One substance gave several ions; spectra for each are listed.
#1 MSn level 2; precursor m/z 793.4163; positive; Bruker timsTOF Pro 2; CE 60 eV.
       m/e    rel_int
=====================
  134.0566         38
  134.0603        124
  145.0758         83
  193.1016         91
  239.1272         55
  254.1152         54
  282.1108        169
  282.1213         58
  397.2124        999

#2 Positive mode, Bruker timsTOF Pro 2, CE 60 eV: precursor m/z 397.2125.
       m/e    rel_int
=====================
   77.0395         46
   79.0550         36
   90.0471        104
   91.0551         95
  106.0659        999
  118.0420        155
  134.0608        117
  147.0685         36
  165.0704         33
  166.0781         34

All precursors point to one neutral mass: 396.2045 from 793.4163 as [2M+H]+; 396.2052 from 397.2125 as [M+H]+.
formula	C23H28N2O4
fragments	from the [2M+H]+ precursor, 397.2124 C23H29N2O4+; 282.1108 C17H16NO3+; 145.0758 C9H9N2+; 134.0603 C8H8NO+
smiles	CC1CN(Cc2ccc(C(=O)NC(Cc3ccccc3)C(=O)O)cc2)CC(C)O1
